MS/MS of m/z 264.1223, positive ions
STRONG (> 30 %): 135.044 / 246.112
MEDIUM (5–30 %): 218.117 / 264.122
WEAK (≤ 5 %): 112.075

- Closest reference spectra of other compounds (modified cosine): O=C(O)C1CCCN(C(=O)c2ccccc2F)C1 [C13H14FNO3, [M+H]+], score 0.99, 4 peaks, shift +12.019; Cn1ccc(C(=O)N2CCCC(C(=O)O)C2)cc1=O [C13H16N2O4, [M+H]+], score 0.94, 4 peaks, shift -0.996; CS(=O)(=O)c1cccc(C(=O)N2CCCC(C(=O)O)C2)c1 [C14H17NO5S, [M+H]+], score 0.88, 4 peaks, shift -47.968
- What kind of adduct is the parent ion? [M+H]+
- Determine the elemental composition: C14H17NO4
- MS2 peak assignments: 246.112 C14H16NO3+; 218.117 C13H16NO2+; 135.044 C8H7O2+
- Which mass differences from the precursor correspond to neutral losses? H2O (water) to 246.112, CH2O2 (formic acid (or H2O + CO)) to 218.117
- Anyone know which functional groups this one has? carboxylic acid, amide, alcohol, benzene ring
- In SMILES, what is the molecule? O=C(NCC1(C(=O)O)CCC1)c1ccc(CO)cc1
- Instrument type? Orbitrap ID-X
- Collision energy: NCE 15
